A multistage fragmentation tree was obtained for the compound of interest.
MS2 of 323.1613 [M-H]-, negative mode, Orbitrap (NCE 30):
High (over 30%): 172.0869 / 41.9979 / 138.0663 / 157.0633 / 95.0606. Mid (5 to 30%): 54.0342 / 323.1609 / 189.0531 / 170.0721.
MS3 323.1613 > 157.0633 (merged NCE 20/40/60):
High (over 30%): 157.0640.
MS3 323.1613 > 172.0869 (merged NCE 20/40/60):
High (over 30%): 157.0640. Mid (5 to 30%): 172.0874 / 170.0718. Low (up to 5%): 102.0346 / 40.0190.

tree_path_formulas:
C17H19N6O- -(C8H12N3O)-> C9H7N3-
C17H19N6O- -(C7H9N3O)-> C10H10N3-
Proposed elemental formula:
C17H20N6O
What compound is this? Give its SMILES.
Cc1cc(C(=O)NCCc2nnc(-c3ccccc3)n2C)n(C)n1
